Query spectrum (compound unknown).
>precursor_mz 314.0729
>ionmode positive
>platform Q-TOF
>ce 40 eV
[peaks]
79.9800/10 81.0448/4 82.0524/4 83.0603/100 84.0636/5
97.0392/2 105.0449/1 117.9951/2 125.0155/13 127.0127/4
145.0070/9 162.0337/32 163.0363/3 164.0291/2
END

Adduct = [M+H]+
Neutral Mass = 313.0652
Precursor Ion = C13H17ClN3O2S+
Formula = C13H16ClN3O2S
Rdbe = 7
Smiles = CCC(NS(=O)(=O)c1cnn(C)c1)c1cccc(Cl)c1
